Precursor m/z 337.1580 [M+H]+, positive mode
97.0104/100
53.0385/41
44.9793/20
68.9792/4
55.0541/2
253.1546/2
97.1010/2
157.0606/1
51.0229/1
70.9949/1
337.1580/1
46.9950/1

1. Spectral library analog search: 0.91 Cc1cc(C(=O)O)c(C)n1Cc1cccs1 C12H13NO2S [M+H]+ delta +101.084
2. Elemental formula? C17H24N2O3S
3. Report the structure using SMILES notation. CC1CCCCC1NC(=O)C1COCC(=O)N1Cc1cccs1
4. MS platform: Orbitrap ID-X, MSn scans merged into one pseudo-MS2
5. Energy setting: merged NCE 15/20/40/60
